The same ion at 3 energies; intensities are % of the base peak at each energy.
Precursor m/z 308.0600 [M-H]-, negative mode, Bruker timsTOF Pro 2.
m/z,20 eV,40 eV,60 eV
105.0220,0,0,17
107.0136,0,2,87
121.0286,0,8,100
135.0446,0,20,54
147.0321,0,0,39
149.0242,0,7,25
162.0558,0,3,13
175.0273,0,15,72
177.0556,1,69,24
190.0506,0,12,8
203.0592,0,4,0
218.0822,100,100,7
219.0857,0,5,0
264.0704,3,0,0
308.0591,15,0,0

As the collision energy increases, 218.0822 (C12H12NO3-) gives way to 121.0286 (C7H5O2-) as the dominant ion.
{"fragments": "218.0822 C12H12NO3-; 190.0506 C10H8NO3-; 175.0273 C9H5NO3-; 162.0558 C9H8NO2-; 149.0242 C8H5O3-; 135.0446 C8H7O2-; 121.0286 C7H5O2-; 107.0136 C6H3O2-", "formula": "C14H15NO5S", "smiles": "O=C(NC1(C(=O)O)CCSC1)c1ccc2c(c1)OCCO2", "name": "3-(2,3-dihydro-1,4-benzodioxine-6-amido)thiolane-3-carboxylic acid"}
